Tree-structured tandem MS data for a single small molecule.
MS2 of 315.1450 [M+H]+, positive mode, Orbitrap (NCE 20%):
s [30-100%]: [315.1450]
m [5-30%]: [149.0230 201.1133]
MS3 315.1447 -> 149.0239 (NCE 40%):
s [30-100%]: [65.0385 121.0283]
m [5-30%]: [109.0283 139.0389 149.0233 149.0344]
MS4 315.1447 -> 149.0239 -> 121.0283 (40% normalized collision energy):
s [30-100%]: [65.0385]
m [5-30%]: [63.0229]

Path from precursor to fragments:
C16H19N4O3+ -(C8H14N4)-> C8H5O3+ -(CO)-> C7H5O2+
Q: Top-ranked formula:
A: C16H18N4O3
Q: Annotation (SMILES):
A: CC(C)c1nnc2n1CCN(C(=O)c1ccc3c(c1)OCO3)C2
Q: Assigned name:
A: 7-(2H-1,3-BENZODIOXOLE-5-CARBONYL)-3-(PROPAN-2-YL)-5H,6H,7H,8H-[1,2,4]TRIAZOLO[4,3-A]PYRAZINE
